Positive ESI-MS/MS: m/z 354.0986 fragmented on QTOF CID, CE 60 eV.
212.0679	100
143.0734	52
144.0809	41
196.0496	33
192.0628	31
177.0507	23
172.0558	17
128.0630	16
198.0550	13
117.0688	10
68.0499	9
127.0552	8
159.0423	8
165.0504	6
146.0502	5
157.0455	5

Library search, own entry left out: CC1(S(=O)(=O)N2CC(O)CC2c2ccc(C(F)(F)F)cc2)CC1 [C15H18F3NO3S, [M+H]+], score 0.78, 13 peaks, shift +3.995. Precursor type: [M+H]+. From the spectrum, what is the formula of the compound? C14H18F3NO4S. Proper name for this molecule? 1-(2-methoxyethanesulfonyl)-5-[3-(trifluoromethyl)phenyl]pyrrolidin-3-ol. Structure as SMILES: COCCS(=O)(=O)N1CC(O)CC1c1cccc(C(F)(F)F)c1.
